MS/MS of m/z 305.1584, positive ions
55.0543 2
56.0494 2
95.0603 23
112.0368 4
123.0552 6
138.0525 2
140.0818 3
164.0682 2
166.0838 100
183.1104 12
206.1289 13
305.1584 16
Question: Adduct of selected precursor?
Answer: [M+H]+
Question: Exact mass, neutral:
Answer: 304.1511
Question: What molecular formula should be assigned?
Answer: C13H19F3N4O
Question: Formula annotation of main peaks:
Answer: 206.1289 C11H16N3O+; 183.1104 C7H14F3N2+; 166.0838 C7H11F3N+; 123.0552 C6H7N2O+; 95.0603 C5H7N2+
Question: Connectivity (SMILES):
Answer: Cn1cc(CC(=O)NC2CCN(CC(F)(F)F)CC2)cn1
Question: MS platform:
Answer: Orbitrap ID-X
Question: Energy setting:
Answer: 30% (normalized)
